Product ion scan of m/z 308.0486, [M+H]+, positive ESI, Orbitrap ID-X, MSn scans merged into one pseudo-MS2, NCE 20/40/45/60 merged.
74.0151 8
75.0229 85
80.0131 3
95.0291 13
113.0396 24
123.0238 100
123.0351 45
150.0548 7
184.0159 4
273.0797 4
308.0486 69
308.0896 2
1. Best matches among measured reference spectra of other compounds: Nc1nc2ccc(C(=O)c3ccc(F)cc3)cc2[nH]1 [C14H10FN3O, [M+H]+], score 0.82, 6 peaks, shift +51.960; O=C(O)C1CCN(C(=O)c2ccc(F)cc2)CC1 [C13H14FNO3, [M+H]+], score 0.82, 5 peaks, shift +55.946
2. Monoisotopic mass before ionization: 307.0411
3. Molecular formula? C15H11ClFNO3
4. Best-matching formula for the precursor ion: C15H12ClFNO3+
5. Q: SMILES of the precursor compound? O=C(Nc1cc2c(cc1Cl)OCCO2)c1ccccc1F
